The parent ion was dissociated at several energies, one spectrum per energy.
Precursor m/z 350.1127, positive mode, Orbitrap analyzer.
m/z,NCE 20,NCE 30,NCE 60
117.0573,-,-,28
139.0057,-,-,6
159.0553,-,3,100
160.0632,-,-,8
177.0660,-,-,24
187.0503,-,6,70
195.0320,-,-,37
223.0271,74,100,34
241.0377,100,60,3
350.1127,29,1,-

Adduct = [M+H]+
Fragments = 223.0271 C10H8ClN2O2+; 195.0320 C9H8ClN2O+; 187.0503 C10H7N2O2+; 159.0553 C9H7N2O+; 117.0573 C8H7N+
Formula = C14H16ClN7O2
Smiles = CN(C)c1n[nH]c(NC(=O)c2ccc(Cl)c(N3CCNC3=O)c2)n1
